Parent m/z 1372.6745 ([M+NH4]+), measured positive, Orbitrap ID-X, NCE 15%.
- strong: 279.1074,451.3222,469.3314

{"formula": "C63H102O31", "np_class": "Terpenoids / Triterpenoids", "smiles": "CC1OC(OC2C(O)COC(OC3C(C)OC(OC4C(OC(=O)C56CCC(C)(C)CC5C5=CCC7C8(C)CC(O)C(OC9OC(CO)C(O)C(O)C9O)C(C)(CO)C8C(O)CC7(C)C5(C)CC6)OCC(O)C4O)C(O)C3OC3OCC(O)(CO)C3O)C2O)C(O)C(O)C1O", "name": "Mi-saponin B", "main_genus": "Madhuca"}
